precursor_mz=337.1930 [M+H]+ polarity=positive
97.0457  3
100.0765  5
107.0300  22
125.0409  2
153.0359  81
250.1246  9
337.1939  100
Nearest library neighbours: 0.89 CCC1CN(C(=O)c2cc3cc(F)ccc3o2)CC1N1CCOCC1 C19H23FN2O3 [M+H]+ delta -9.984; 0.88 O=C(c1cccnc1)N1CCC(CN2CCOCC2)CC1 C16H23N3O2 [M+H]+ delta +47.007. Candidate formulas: C13H29ClN6S (-1.7 ppm), C18H25FN2O3 (+2.4 ppm), C17H30ClFO3 (-3.1 ppm), C13H25F5N2O2 (+6.3 ppm), C16H24F4N2O (+9.7 ppm); 33 CHNOPSFCl formulas within 10 ppm. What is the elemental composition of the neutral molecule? C18H25FN2O3. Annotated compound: (2-fluoro-4-{3-[(morpholin-4-yl)methyl]piperidine-1-carbonyl}phenyl)methanol. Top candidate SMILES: O=C(c1ccc(CO)c(F)c1)N1CCCC(CN2CCOCC2)C1. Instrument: Bruker timsTOF Pro 2. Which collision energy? 20/40/60 eV combined. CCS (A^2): 180.5.
